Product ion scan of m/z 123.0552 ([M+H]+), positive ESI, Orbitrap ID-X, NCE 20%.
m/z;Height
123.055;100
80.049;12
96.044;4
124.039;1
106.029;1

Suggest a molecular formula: C6H6N2O. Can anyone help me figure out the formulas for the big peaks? 80.049 C5H6N+. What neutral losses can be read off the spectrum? CHNO (isocyanic acid) to 80.049. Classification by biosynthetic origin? Alkaloids / Nicotinic acid alkaloids / Pyridine alkaloids. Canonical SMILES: c1ccncc1C(N)=O. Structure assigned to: nicotinamide. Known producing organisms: Homo sapiens, Crocus sativus, Mus musculus, Mallotus japonicus, among others.
